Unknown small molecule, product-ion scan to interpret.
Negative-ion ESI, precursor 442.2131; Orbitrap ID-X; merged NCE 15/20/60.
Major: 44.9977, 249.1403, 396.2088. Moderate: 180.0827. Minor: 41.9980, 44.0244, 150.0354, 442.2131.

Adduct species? [M+HCOO]-
Neutral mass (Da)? 397.2166
Q: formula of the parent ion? C24H29FN3O4-
Assign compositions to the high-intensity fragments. 396.2088 C23H27FN3O2-, 249.1403 C14H18FN2O-, 180.0827 C10H11FNO-
Best-fit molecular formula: C23H28FN3O2
What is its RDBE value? 11
Structural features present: amide, urea, benzene ring, piperidine, aryl fluoride
Name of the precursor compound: N3-[(4-FLUOROPHENYL)METHYL]-3-METHYL-N1-(2-PHENYLETHYL)PIPERIDINE-1,3-DICARBOXAMIDE
Proposed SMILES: c1(CCNC(=O)N2CCCC(C)(C(=O)NCc3ccc(F)cc3)C2)ccccc1
